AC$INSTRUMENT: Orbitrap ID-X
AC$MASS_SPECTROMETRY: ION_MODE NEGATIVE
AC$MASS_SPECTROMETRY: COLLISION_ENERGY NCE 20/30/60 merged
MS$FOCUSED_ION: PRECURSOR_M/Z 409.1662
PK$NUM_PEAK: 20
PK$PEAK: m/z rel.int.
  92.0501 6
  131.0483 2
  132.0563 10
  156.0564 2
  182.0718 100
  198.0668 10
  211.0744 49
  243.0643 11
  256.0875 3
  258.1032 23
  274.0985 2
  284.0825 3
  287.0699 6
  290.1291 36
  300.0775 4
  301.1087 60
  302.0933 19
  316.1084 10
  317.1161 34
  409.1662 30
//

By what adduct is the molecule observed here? [M-H]-. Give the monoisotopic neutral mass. 410.1743. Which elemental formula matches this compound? C25H22N4O2. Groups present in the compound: amide, methoxy, benzene ring, imidazole. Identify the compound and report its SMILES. COc1ccccc1C1C(C(=O)Nc2ccccc2)=C(C)Nc2nc3ccccc3n21.
